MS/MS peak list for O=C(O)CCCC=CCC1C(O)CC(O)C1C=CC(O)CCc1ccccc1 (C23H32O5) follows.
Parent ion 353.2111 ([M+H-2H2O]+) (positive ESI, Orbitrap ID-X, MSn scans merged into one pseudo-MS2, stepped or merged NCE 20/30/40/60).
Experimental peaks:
65.0384 130 C5H5+
91.0540 999 C7H7+
105.0695 328 C8H9+
115.0541 147 C9H7+
116.0620 113 C9H8+
117.0696 273 C9H9+
129.0695 203 C10H9+
131.0854 982 C10H11+
143.0854 190 C11H11+
335.2013 375 C23H27O2+
